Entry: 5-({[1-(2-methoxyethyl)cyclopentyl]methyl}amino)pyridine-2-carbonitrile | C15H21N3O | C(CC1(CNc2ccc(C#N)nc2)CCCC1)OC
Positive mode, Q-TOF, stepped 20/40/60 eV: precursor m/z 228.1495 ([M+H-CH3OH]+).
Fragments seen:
M/Z: 76.018; 78.034; 103.029; 105.045; 117.032; 132.056; 228.150
Abundance: 8; 2; 18; 9; 5; 100; 28
CCS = 159.4
